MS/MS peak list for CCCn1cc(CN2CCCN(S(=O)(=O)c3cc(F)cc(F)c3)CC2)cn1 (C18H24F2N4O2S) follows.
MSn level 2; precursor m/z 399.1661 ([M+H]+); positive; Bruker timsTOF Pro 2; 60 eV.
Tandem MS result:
{"mz": [81.045,123.092], "relInt": [100,44], "annotation": ["C4H5N2+","C7H11N2+"]}
